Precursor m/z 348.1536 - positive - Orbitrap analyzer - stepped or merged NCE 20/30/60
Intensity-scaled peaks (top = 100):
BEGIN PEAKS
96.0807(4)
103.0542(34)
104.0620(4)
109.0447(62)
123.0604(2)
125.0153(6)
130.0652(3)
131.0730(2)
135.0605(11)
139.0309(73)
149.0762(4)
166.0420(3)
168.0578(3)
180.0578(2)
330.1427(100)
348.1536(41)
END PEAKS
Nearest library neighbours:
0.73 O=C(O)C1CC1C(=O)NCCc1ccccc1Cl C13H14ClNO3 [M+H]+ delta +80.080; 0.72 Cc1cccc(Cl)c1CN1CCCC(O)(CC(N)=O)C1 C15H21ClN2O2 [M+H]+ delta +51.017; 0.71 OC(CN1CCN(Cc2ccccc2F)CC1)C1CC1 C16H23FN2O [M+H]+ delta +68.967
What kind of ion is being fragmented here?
[M+H]+
Provide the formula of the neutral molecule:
C20H23ClFNO
Neutral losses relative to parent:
H2O (water) to 330.1427
Give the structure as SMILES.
C(c1ccc(F)cc1)C1CCN(CC(O)c2ccc(Cl)cc2)CC1
Give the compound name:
Eliprodil
